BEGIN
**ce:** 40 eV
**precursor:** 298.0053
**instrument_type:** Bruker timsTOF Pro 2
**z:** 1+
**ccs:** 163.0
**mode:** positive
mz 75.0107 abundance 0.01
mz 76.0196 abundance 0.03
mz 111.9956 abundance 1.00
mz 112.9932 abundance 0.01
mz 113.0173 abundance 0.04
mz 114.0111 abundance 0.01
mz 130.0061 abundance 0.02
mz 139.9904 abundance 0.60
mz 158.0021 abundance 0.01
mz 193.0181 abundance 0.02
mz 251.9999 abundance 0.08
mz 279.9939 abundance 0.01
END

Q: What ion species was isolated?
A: [M+H]+
Q: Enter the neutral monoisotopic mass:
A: 296.9975
Q: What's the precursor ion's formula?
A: C11H9ClN3O3S+
Q: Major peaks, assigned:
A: 251.9999 C10H7ClN3OS+; 139.9904 C6H3ClNO+; 113.0173 C4H5N2S+; 111.9956 C5H3ClN+
Q: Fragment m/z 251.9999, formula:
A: C10H7ClN3OS+
Q: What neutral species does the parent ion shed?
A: CH2O2 (formic acid (or H2O + CO)) to 251.9999
Q: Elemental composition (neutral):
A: C11H8ClN3O3S
Q: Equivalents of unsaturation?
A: 9
Q: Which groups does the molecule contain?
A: carboxylic acid; amide; pyridine; thiazole; aryl chloride
Q: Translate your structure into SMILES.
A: O=C(O)Cc1csc(NC(=O)c2ccc(Cl)cn2)n1
